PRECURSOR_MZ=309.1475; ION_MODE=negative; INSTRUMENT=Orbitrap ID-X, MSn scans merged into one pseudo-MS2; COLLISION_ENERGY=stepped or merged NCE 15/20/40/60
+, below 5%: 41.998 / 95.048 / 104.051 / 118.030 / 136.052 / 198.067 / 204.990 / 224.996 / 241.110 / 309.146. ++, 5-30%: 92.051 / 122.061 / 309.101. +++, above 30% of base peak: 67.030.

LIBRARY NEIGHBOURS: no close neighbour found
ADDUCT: [M-H]-
CANDIDATE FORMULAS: C16H18N6O (+1.8 ppm), C15H22F4O2 (-2.6 ppm), C12H26N2O5S (-4.7 ppm); 17 CHNOPSFCl formulas within 5 ppm
FORMULA: C16H18N6O
FRAGMENTS: 241.110 C13H13N4O-, 198.067 C11H8N3O-, 122.061 C7H8NO-, 92.051 C6H6N-, 67.030 C3H3N2-
SMILES: Cc1cc(NC(=O)Nc2ccc(Cn3ccnc3)cc2)nn1C
